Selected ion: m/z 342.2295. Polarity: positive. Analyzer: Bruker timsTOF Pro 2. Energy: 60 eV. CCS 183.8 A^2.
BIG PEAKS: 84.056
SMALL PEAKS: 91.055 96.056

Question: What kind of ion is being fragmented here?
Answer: [M+H]+
Question: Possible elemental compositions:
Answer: C19H27N5O (+1.9 ppm), C17H32N3O2P (-2.9 ppm), C14H33FN3O3P (-6.3 ppm); 18 CHNOPSFCl formulas within 10 ppm
Question: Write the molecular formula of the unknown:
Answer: C19H27N5O
Question: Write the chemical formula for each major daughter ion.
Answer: 84.056 C3H6N3+
Question: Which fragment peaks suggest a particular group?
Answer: 91.055 = benzyl/tropylium
Question: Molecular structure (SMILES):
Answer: c1ccccc1C1CCC(CNC(=O)N(C)Cc2ncnn2C)CC1
